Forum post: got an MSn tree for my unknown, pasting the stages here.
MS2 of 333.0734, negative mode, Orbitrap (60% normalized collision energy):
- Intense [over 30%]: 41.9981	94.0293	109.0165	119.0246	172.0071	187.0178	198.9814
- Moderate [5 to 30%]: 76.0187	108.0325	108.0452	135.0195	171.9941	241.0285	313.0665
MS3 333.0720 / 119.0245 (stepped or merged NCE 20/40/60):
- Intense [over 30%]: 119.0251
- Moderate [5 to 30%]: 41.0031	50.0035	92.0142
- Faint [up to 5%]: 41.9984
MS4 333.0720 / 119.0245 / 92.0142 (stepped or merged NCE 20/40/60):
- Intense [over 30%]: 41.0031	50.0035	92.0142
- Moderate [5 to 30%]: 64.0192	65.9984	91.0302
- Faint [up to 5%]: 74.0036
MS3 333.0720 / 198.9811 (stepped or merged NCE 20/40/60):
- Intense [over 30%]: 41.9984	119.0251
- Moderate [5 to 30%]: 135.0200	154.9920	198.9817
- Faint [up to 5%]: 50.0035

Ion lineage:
C13H15F2N2O4S-, minus C7H12F2 gives C6H3N2O4S-
ADDUCT	[M-H]-
FORMULA	C13H16F2N2O4S
SMILES	COc1ccc(S(=O)(=O)NC(=O)C2CCC(F)(F)CC2)cn1
